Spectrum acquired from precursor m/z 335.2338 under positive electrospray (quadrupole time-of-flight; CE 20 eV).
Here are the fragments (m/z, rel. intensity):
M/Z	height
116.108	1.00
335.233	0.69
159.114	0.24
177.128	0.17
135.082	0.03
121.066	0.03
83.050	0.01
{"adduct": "[M+H]+", "precursor_ion": "C19H31N2O3+", "formula": "C19H30N2O3", "rdbe": "6", "smiles": "C1(CN(C)C(=O)NC(c2cccc(OC)c2)C(C)(C)C)CCOC1"}
